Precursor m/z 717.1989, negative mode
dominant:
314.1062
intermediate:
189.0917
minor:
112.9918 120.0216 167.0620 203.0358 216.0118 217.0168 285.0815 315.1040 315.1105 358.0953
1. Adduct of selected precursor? [2M-H]-
2. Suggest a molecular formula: C18H18ClN3O3
3. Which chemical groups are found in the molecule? carboxylic acid; amide; benzene ring; aryl chloride
4. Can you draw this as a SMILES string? N(Cc1ccccc1Cl)(C(=O)c1cnc(C(=O)O)cn1)C1CCCC1
5. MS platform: Bruker timsTOF Pro 2
6. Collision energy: 60 eV
7. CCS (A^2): 261.6
